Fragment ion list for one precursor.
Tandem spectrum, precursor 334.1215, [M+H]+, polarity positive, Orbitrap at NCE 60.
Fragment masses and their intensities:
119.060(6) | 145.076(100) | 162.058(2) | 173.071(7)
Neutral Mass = 333.1147
Precursor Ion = C16H20N3O3S+
Fragments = 173.071 C10H9N2O+; 145.076 C9H9N2+; 119.060 C7H7N2+
Formula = C16H19N3O3S
Rdbe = 9
Groups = amide, pyridine, pyrrolidine, imidazole
Smiles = Cc1cccn2cc(CC(=O)N3CC4CS(=O)(=O)CC4C3)nc12
